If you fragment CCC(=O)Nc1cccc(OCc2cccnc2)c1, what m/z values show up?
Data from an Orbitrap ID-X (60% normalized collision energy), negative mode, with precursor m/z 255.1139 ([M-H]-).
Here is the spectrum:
41.998	12	CNO-
91.018	3	C6H3O-
134.024	100	C7H4NO2-
